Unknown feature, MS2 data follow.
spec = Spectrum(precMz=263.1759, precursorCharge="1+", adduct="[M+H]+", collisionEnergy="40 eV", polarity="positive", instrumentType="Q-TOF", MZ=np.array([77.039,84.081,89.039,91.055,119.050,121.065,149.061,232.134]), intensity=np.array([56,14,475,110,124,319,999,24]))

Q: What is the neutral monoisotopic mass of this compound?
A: 262.1681
Q: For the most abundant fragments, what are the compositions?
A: 149.061 C9H9O2+; 121.065 C8H9O+; 119.050 C8H7O+; 91.055 C7H7+; 89.039 C7H5+
Q: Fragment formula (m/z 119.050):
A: C8H7O+
Q: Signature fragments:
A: 91.055 = benzyl/tropylium; 77.039 = phenyl
Q: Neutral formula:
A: C15H22N2O2
Q: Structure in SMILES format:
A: CNC1CCCN(C(=O)c2cccc(COC)c2)C1
